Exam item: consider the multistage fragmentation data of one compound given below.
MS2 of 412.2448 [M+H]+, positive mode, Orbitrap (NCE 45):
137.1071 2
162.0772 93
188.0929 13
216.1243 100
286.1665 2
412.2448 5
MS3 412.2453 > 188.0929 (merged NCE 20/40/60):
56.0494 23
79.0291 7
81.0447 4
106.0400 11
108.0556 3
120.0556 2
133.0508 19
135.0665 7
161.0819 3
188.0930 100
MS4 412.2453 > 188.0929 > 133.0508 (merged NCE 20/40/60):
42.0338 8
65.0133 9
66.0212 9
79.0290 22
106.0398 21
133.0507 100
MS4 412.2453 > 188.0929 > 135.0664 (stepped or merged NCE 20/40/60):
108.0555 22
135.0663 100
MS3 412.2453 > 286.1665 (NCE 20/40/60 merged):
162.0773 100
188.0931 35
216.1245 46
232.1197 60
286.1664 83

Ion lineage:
C21H30N7O2+ -(C12H20N2O2)-> C9H10N5+ -(C3H5N)-> C6H5N4+
C21H30N7O2+ -(C12H20N2O2)-> C9H10N5+ -(C3H3N)-> C6H7N4+
C21H30N7O2+ -(C6H10N2O)-> C15H20N5O+
- Molecular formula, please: C21H29N7O2
- Structure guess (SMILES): CC(=O)N1CCN(CC#CCOC2CCN(c3ncnc4c3ncn4C)CC2)CC1
